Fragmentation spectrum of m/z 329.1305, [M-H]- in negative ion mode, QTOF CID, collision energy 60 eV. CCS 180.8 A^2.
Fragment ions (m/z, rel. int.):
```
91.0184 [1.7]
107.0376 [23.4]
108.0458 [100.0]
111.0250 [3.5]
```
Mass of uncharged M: 330.1380. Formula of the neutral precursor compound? C18H19FN2O3. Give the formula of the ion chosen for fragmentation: C18H18FN2O3-. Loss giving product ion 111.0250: C12H14N2O2. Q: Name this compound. 3-fluoro-2-{4-[(3-methylpyridin-4-yl)oxy]piperidine-1-carbonyl}phenol. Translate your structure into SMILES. C1CC(Oc2ccncc2C)CCN1C(=O)c1c(O)cccc1F.
